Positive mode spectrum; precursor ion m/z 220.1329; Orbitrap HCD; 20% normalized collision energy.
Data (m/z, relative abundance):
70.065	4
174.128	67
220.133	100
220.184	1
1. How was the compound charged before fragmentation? [M+H]+
2. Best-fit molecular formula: C13H17NO2
3. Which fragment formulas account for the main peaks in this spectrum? 174.128 C12H16N+; 70.065 C4H8N+
4. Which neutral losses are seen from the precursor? CH2O2 (formic acid (or H2O + CO)) to 174.128
5. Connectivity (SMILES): CN1CCC(c2ccccc2)CC1C(=O)O
